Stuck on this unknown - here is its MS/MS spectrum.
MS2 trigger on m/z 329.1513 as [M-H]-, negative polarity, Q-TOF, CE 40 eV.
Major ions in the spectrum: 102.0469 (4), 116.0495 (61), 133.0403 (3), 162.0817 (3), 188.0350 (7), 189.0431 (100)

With [M-H]- as the ion type, we get M = 329.1513 + 1.0073 = 330.1586.
There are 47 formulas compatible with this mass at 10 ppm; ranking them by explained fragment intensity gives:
C18H22N2O4 +1.9 ppm, 100%
C16H24F2N2OS +2.5 ppm, 100%
C13H23ClN6O2 +4.5 ppm, 100%
C12H23N6O3P +5.0 ppm, 96%
C11H19FN8O3 +6.5 ppm, 96%
Parsimony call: C18H22N2O4 (+1.9 ppm, RDBE 9) beats C13H23ClN6O2, which covers the fragments equally but needs more heteroatom kinds.
Annotated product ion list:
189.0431 C10H7NO3-, loss of C8H14NO
188.0350 C10H6NO3-, loss of C8H15NO
162.0817 C9H10N2O-, loss of C9H11O3
133.0403 C7H5N2O-, loss of C11H16O3
116.0495 C8H6N-, loss of C10H15NO4
102.0469 C8H6-, loss of C10H15N2O4
The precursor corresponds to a C18H22N2O4 species with structure CCC(C)c1cc(C(=O)NC(Cc2ccccc2)C(=O)OC)on1.
